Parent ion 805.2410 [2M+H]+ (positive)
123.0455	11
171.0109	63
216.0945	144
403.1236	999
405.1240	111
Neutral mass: 402.1162. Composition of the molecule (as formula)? C19H19FN4O3S. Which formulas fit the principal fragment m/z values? 403.1236 C19H20FN4O3S+. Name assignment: N-[3-(4-fluorophenyl)-5H,6H,7H,8H-[1,2,4]triazolo[4,3-a]pyridin-6-yl]-2-methoxybenzene-1-sulfonamide. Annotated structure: COc1ccccc1S(=O)(=O)NC1CCc2nnc(-c3ccc(F)cc3)n2C1. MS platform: Bruker timsTOF Pro 2. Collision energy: 60 eV. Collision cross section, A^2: 267.2.
